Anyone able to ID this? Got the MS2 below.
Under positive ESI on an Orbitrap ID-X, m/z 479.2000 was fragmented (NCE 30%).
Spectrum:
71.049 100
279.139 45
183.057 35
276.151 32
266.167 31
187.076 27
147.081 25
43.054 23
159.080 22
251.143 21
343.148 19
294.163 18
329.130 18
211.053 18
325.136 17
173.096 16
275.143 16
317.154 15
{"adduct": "[M+H]+", "formula": "C26H32ClFO5", "groups": "ester; ketone; steroid-type tetracycle", "smiles": "CCCC(=O)OC1(C(=O)CCl)C(C)CC2C3CCC4=CC(=O)C=CC4(C)C3(F)C(=O)CC21C", "name": "clobetasone butyrate"}
